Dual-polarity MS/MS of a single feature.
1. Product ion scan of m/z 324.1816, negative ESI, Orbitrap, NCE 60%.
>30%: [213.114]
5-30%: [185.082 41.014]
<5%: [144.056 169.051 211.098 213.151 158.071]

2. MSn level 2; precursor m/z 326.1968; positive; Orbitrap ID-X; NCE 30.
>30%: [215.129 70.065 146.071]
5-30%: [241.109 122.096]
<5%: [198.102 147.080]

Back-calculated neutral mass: 325.1889 from 324.1816 as [M-H]-; 325.1895 from 326.1968 as [M+H]+.
What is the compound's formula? C18H23N5O. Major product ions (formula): from the [M-H]- precursor, 213.114 C12H13N4-, 185.082 C10H9N4-, 144.056 C8H6N3-, 41.014 CHN2-. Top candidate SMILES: O=C(NC1CCCC1)N1CCCC1c1nc(-c2ccccc2)n[nH]1.
